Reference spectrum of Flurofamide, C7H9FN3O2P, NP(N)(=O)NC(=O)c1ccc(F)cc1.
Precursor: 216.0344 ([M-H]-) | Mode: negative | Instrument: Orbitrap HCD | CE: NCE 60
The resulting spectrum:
41.998=2%,62.964=2%,76.991=24%,77.975=100%
